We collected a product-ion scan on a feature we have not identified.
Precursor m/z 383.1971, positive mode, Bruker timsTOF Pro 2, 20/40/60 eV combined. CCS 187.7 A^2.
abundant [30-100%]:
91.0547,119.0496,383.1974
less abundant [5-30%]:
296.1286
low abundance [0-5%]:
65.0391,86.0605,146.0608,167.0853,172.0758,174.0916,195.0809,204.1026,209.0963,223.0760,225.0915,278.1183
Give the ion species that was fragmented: [M+H]+
Detected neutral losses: C4H9NO (morpholine) to 296.1286
Based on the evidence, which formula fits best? C22H26N2O4
What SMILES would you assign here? O=C(c1cccc(CN2CCOCC2)c1)N1CCOC(c2cccc(O)c2)C1
